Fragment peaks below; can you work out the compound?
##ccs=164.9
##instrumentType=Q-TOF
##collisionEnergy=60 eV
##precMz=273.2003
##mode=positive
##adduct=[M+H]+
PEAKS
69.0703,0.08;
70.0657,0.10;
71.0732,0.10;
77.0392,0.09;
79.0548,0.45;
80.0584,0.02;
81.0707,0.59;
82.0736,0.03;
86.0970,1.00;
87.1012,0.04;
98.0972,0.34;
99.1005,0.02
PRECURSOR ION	C14H29N2OS+
FORMULA	C14H28N2OS
SMILES	C1(SCC)CCCCN(C(=O)C(N)C(C)(C)C)C1
